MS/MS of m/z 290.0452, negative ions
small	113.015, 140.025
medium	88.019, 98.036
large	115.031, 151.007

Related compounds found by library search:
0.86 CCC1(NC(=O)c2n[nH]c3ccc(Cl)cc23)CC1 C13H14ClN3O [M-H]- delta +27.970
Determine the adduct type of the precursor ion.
[M-H]-
MolecularFormula:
C12H10ClN5O2
Precursor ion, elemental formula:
C12H9ClN5O2-
Give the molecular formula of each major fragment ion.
151.007 C7H4ClN2-, 115.031 C7H3N2-, 98.036 C3H4N3O-, 88.019 C6H2N-
The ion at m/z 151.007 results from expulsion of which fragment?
C5H5N3O2
Proposed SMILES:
Cn1ncn(CC(=O)Nc2ccc(C#N)c(Cl)c2)c1=O
MS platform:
Bruker timsTOF Pro 2
Which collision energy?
60 eV
CCS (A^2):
165.2
